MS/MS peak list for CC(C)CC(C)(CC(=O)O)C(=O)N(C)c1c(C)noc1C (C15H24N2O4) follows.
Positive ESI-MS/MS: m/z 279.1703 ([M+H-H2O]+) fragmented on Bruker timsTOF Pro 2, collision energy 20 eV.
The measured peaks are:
MZ  RelativeIntensity  assignment
83.086  8  C6H11+
86.060  12
97.102  7  C7H13+
125.097  6  C8H13O+
126.092  2
127.087  4  C6H11N2O+
149.024  6
153.067  9  C7H9N2O2+
168.102  3  C9H14NO2+
168.139  27  C10H18NO+
210.150  22
251.176  100  C14H23N2O2+
279.171  12  C15H23N2O3+
CCS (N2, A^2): 167.1
